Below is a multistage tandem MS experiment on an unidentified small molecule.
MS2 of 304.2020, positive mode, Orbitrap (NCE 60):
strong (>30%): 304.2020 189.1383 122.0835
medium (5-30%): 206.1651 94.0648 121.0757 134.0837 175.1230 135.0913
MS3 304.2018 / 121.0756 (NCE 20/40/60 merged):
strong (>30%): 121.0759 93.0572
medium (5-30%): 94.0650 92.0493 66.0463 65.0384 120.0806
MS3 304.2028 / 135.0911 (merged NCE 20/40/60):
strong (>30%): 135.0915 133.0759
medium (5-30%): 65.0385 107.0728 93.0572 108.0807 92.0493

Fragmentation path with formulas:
C17H26N3O2+, minus C10H17NO2 gives C7H9N2+
C17H26N3O2+, minus C9H15NO2 gives C8H11N2+
Which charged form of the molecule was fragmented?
[M+H]+
Best-fit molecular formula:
C17H25N3O2
What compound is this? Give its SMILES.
Cc1cc(N2CCC(CNC(=O)C3CCOC3)CC2)ccn1
